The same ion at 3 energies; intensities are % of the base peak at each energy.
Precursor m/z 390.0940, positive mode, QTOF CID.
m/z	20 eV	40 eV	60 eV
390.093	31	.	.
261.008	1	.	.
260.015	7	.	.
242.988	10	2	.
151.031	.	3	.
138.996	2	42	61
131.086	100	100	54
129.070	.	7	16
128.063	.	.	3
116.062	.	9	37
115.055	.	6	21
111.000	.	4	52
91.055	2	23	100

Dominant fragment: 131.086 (C10H11+) at low energy, 91.055 (C7H7+) at high energy.
Adduct: [M+H]+
Fragments: 242.988 C10H8ClO3S+; 131.086 C10H11+; 129.070 C10H9+; 116.062 C9H8+; 115.055 C9H7+; 111.000 C6H4Cl+; 91.055 C7H7+
Formula: C20H20ClNO3S
Smiles: O=C(NCC1CCc2ccccc21)C1(S(=O)(=O)c2ccc(Cl)cc2)CC1
